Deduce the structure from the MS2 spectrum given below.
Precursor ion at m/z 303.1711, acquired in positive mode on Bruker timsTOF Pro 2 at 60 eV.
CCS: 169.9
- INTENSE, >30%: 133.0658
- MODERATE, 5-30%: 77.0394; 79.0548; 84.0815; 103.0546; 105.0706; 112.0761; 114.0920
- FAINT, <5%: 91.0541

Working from [M+H]+: M = 303.1711 - 1.0073 = 302.1638 Da.
The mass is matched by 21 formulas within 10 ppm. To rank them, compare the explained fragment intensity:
C10H22N8OS +0.3 ppm, 100%
C17H22N2O3 +2.6 ppm, 100%
C11H23N6O2P +6.0 ppm, 100%
C10H19FN8O2 +7.7 ppm, 100%
Tied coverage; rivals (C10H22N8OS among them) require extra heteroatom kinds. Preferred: C17H22N2O3, +2.6 ppm, RDBE 8.
Breaking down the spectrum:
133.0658 C9H9O+, loss of C8H14N2O2
114.0920 C6H12NO+, loss of C11H11NO2
105.0706 C8H9+, loss of C9H14N2O3
103.0546 C8H7+, loss of C9H16N2O3
84.0815 C5H10N+, loss of C12H13NO3; tetrahydropyridinium (piperidine type)
79.0548 C6H7+, loss of C11H16N2O3
77.0394 C6H5+, loss of C11H18N2O3; phenyl
Everything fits CNC(=O)C1CCCN(C(=O)Cc2ccc3c(c2)CCO3)C1, a C17H22N2O3 molecule.
